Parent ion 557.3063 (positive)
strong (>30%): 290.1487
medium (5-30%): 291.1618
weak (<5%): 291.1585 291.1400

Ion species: [2M+Na]+
Neutral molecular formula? C13H21N3O3
Peak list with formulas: 290.1487 C13H21N3NaO3+
Unsaturation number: 5
Which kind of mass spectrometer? Bruker timsTOF Pro 2
Which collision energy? 20 eV
CCS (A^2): 229.7
